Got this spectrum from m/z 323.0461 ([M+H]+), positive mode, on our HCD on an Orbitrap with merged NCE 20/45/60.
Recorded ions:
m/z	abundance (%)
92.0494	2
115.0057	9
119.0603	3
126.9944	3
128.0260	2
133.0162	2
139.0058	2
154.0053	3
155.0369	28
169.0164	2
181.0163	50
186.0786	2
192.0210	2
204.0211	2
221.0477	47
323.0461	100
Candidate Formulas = C14H12Cl2N4O (0.0 ppm), C9H17ClF2N2O2S2 (+0.1 ppm), C17H13ClF2S (-2.0 ppm), C18H11O4P (-2.1 ppm), C13H16Cl2O5 (+4.2 ppm); 54 CHNOPSFCl formulas within 5 ppm
Formula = C14H12Cl2N4O
Smiles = Clc1ccc2oc(N3CC(Cn4cc(Cl)cn4)C3)nc2c1
